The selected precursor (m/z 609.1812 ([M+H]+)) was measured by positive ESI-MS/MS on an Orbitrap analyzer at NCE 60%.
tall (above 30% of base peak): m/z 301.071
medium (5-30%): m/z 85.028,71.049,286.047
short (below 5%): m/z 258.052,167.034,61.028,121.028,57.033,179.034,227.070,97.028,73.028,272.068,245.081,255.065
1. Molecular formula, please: C28H32O15
2. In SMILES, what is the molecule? COc1ccc(-c2oc3cc(OC4OC(C)C(O)C(O)C4O)cc(O)c3c(=O)c2OC2OC(CO)C(O)C(O)C2O)cc1
3. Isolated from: Asplenium bulbiferum
